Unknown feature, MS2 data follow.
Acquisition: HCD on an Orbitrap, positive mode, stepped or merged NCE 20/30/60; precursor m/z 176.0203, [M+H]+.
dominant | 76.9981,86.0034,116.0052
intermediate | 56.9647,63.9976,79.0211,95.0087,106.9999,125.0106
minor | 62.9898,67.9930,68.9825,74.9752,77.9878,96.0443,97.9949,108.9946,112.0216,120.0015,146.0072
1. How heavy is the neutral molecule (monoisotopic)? 175.0126
2. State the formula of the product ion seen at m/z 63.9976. CH4OS+
3. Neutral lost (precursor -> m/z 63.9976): C5H6NS
4. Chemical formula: C6H9NOS2
5. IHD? 3
6. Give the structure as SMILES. C[S+]([O-])C=CCCN=C=S
7. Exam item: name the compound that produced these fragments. Sulforaphene
